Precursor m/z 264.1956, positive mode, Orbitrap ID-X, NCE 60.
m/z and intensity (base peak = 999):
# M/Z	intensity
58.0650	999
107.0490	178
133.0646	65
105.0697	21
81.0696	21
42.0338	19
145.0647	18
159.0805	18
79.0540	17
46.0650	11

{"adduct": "[M+H]+", "formula": "C16H25NO2", "smiles": "CN(C)CC(c1ccc(O)cc1)C1(O)CCCCC1", "name": "Desvenlafaxine"}
